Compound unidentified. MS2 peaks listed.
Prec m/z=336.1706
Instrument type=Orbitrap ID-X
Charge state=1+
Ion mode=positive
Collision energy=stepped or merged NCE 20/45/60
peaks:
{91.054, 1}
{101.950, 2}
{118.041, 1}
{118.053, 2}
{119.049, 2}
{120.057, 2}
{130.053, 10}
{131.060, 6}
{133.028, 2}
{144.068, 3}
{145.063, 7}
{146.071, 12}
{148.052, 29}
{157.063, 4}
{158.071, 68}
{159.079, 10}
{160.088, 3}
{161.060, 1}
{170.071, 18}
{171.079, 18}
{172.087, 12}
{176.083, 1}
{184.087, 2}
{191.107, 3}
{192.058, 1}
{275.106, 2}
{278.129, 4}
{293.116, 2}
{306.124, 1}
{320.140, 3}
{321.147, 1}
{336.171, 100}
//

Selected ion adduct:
[M+H]+
Anyone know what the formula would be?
C20H21N3O2
Give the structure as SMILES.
COc1cccc(C2CCN(c3ncnc4ccccc34)C2)c1OC
